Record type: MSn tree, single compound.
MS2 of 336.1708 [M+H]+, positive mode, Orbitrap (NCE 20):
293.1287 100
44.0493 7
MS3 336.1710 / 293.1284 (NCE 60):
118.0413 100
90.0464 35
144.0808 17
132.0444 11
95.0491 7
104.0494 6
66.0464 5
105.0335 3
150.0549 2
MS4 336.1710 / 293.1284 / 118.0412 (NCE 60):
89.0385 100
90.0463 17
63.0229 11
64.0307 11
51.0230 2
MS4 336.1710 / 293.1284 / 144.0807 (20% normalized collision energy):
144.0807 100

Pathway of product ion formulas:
C20H22N3O2+, minus C2H5N gives C18H17N2O2+, minus C10H11N2O gives C8H6O+
C20H22N3O2+, minus C2H5N gives C18H17N2O2+, minus C8H7NO2 gives C10H10N+
1. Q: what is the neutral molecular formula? C20H21N3O2
2. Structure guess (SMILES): CN1CCc2c(c3ccccc3n2Cc2ccc(C(=O)NO)cc2)C1
3. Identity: Tubastatin A
